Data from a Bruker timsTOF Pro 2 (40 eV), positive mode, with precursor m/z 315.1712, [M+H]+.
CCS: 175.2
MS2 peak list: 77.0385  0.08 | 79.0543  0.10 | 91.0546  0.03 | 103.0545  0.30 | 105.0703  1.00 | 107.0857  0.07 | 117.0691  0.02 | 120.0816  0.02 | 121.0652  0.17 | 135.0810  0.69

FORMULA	C18H22N2O3
SMILES	COc1cc(C)ccc1CNC(=O)NC(CO)c1ccccc1
